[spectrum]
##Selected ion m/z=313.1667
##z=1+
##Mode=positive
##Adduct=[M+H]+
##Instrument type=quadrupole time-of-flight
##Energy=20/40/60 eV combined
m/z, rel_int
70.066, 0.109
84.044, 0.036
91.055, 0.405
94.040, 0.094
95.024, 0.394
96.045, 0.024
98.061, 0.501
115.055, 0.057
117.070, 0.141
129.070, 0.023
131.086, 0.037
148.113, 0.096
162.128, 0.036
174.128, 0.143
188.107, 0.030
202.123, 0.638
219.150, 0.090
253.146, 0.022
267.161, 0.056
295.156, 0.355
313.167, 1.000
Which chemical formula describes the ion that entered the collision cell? C17H21N4O2+. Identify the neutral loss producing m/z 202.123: C4H5N3O. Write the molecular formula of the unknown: C17H20N4O2. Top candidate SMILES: O=C(NC1CCN(CCCc2ccccc2)C1=O)c1cc[nH]n1. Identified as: N-[2-oxo-1-(3-phenylpropyl)pyrrolidin-3-yl]-1H-pyrazole-3-carboxamide.
